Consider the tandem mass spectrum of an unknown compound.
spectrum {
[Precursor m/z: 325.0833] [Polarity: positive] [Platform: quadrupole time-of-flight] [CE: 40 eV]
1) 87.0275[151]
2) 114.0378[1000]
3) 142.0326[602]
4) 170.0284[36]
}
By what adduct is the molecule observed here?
[M+H]+
Predicted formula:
C12H15F3N2O3S
In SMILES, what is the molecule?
Cc1sc(=O)n(CC(=O)N2CCC(O)(C(F)(F)F)C2)c1C
